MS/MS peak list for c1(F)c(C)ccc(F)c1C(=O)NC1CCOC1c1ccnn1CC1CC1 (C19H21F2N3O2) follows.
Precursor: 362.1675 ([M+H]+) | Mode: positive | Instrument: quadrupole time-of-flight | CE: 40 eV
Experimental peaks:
81.046 27
95.025 42 C4H3N2O+
109.077 76 C6H9N2+
119.061 46 C7H7N2+
127.036 34 C7H5F2+
136.088 22
137.072 74
155.031 999 C8H5F2O+
191.119 38
290.111 47 C15H14F2N3O+
